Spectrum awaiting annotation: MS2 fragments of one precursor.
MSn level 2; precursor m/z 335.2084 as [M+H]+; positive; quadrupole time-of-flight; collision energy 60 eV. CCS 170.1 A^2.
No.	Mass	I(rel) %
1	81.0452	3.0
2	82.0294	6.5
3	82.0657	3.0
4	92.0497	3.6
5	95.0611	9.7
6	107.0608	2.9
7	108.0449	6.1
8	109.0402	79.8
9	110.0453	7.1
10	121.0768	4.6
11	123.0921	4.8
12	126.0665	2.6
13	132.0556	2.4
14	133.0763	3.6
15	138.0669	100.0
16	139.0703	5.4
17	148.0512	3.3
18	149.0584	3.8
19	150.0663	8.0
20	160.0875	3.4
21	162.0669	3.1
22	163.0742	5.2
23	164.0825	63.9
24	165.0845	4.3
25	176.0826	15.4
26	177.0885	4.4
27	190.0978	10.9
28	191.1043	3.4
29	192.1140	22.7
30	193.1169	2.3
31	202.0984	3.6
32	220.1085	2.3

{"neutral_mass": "334.2005", "precursor_ion": "C17H27N4O3+", "fragments": "164.0825 C8H10N3O+; 138.0669 C6H8N3O+; 109.0402 C5H5N2O+", "formula": "C17H26N4O3", "smiles": "COc1ccnc(N2CCC(C(=O)N(C)CC3CCOC3)CC2)n1"}
